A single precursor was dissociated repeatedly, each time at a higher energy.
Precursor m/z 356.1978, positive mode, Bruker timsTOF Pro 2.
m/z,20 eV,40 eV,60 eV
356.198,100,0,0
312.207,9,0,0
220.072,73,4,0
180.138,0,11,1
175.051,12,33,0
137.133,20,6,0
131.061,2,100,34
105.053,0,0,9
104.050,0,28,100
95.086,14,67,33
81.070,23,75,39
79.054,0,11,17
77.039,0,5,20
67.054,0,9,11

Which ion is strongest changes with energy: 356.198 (C20H26N3O3+) at the low end, 104.050 (C7H6N+) at the high end.
{"adduct": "[M+H]+", "fragments": "220.072 C10H10N3O3+, 180.138 C11H18NO+, 175.051 C9H7N2O2+, 137.133 C10H17+, 131.061 C8H7N2+, 104.050 C7H6N+, 95.086 C7H11+, 81.070 C6H9+", "formula": "C20H25N3O3", "smiles": "CC1CCN(C(=O)COc2nnc(-c3ccccc3)o2)C2CCCCC12"}
